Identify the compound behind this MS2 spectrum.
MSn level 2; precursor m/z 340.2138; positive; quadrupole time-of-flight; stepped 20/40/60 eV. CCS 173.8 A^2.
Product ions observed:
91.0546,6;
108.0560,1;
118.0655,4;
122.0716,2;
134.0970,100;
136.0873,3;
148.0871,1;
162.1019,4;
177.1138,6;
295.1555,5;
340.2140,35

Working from [M+H]+: M = 340.2138 - 1.0073 = 339.2065 Da.
Against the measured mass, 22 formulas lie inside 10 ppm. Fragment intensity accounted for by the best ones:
C16H26FN5O2 -1.6 ppm, 93%
C19H25N5O +1.8 ppm, 97%
C16H29N5OS -8.1 ppm, 93%
C19H25N5O was retained as the molecular formula: +1.8 ppm, RDBE 10, best fragment agreement.
Consistent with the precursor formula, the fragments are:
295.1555 C17H19N4O+, loss of dimethylamine or ethylamine (C2H7N)
177.1138 C9H13N4+, loss of C10H13NO
162.1019 C9H12N3+, loss of C10H14N2O
134.0970 C9H12N+, loss of C10H14N4O
118.0655 C8H8N+, loss of C11H18N4O
91.0546 C7H7+, loss of C12H19N5O; benzyl/tropylium
Annotated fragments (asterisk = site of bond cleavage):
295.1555 *C(C(=O)N1CCCN(c2cccnn2)CC1)c1ccccc1
177.1138 *N1CCCN(c2cccnn2)CC1
162.1019 *CCCN(CC*)c1cccnn1
134.0970 *C(c1ccccc1)N(C)C
Hence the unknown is CN(C)C(C(=O)N1CCCN(c2cccnn2)CC1)c1ccccc1, corresponding to C19H25N5O.
